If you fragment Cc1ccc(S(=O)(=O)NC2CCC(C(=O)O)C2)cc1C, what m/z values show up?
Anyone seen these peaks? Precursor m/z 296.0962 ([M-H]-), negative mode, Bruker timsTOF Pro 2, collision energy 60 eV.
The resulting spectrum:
**big peaks (>30%)** 78.9726 [HNO2S-]; 120.0816; 184.0432 [C8H10NO2S-]
**mid-size peaks (5-30%)** 77.9643 [NO2S-]; 79.9803 [H2NO2S-]; 118.0659; 121.0659
**small peaks (<5%)** 63.9616 [O2S-]; 119.0511; 169.0327 [C8H9O2S-]
CCS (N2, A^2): 180.0
